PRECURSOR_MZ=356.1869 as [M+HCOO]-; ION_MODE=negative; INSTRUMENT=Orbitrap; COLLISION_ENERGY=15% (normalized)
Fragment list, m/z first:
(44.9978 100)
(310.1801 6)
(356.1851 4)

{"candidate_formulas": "C11H27FN5O2P (+0.2 ppm), C20H25NO2 (+0.5 ppm), C15H28F3NS (-2.4 ppm); 11 CHNOPSFCl formulas within 5 ppm", "formula": "C20H25NO2", "class": "Oxosteroids", "smiles": "CC12CCC3=C4CCC(=O)C=C4CCC3C1CCC2(O)CC#N", "name": "Dienogest"}
